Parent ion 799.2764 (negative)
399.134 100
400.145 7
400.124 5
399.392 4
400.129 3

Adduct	[2M-H]-
Formula	C22H19F3N2O2
Precursor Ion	C44H37F6N4O4-
Instrument	Bruker timsTOF Pro 2
Collision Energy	20 eV
